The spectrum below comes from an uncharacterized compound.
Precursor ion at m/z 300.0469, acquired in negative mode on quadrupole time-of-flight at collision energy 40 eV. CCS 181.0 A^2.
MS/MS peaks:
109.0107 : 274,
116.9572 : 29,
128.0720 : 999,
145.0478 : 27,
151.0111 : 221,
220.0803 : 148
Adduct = [M-H]-
Neutral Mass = 301.0539
Formula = C13H16ClNO3S
Smiles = O=C(O)C1CCCN(C(=O)CCc2cc(Cl)cs2)C1
